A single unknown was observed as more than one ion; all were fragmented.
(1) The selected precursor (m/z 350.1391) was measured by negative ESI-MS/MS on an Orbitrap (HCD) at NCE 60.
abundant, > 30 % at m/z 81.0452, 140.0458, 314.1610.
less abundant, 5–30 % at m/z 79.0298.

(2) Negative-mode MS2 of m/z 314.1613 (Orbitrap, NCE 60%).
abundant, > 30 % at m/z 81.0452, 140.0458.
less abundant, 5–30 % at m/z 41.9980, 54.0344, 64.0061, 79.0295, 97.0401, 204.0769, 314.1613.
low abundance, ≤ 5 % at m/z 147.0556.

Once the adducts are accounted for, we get 315.1697 from 350.1391 as [M+Cl]-; 315.1686 from 314.1613 as [M-H]-.
1. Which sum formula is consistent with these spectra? C16H21N5O2
2. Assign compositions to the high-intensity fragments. from the [M-H]- precursor, 140.0458 C5H6N3O2-, 97.0401 C4H5N2O-, 81.0452 C4H5N2-, 79.0295 C4H3N2-, 41.9980 CNO-
3. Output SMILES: Cc1cnn(C2CC3CCC(C2)N3c2cc(=O)n(C)c(=O)[nH]2)c1
